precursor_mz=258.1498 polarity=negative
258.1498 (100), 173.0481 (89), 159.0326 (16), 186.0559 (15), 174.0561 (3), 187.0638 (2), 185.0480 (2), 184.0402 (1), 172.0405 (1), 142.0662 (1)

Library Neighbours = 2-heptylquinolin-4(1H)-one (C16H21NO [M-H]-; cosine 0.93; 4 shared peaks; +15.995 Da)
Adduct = [M-H]-
Formula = C16H21NO2
Fragments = 186.0559 C11H8NO2-; 174.0561 C10H8NO2-; 173.0481 C10H7NO2-; 159.0326 C9H5NO2-
Groups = benzene ring; pyridine
Smiles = CCCCCCCc1[nH]c2ccccc2c(=O)c1O
Name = 2-HEPTYL-3-HYDROXY-4-QUINOLONE
Main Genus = Pseudomonas
Instrument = Orbitrap ID-X, MSn scans merged into one pseudo-MS2
Collision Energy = merged NCE 20/40/60
